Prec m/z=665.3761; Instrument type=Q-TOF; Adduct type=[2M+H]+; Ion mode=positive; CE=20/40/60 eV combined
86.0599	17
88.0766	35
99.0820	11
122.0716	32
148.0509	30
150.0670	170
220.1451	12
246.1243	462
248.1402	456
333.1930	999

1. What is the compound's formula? C17H24N4O3
2. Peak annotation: 333.1930 C17H25N4O3+, 248.1402 C13H18N3O2+, 246.1243 C13H16N3O2+
3. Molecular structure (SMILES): CCC(C)Cc1nc(-c2cc(CN3CCOCC3)c[nH]c2=O)no1
